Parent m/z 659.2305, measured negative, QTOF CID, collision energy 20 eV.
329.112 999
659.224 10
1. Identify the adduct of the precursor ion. [2M-H]-
2. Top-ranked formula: C15H17F3N2O3
3. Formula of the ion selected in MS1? C30H33F6N4O6-
4. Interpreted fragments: 329.112 C15H16F3N2O3-
